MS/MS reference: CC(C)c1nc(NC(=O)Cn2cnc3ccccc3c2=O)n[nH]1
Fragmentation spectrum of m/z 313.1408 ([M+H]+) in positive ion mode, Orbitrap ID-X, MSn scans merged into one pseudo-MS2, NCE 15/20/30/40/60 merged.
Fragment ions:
[75.023,25]
[127.098,53] = C5H11N4+
[129.045,86] = C8H5N2+
[130.029,32] = C8H4NO+
[130.040,42]
[159.055,100] = C9H7N2O+
[187.050,71] = C10H7N2O2+
[313.141,23] = C15H17N6O2+
